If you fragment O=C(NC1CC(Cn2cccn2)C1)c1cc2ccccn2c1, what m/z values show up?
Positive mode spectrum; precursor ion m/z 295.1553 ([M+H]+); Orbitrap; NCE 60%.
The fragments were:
65.0384|4; 67.0540|6; 89.0383|7; 92.0492|2; 116.0492|56
118.0649|17; 134.0598|46; 144.0441|100
